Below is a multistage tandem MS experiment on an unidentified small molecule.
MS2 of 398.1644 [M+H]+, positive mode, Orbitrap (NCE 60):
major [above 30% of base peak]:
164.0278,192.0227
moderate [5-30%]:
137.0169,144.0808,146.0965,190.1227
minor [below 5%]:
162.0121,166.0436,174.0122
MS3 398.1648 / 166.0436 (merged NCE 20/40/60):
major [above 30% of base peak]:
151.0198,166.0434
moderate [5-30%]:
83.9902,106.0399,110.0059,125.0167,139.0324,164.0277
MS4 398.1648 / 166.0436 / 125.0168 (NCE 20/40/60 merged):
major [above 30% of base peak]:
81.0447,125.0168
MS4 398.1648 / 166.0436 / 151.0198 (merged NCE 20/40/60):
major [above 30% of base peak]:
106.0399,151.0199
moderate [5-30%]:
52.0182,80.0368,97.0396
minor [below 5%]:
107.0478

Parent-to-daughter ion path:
C20H24N5O2S+, minus C13H16N2O2 gives C7H8N3S+, minus C2H3N gives C5H5N2S+
C20H24N5O2S+, minus C13H16N2O2 gives C7H8N3S+, minus CH3 gives C6H5N3S+
Based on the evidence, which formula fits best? C20H23N5O2S
Give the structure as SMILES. CNc1c(C(=O)NCCc2ccccc2N2CCOCC2)sc2nccnc12
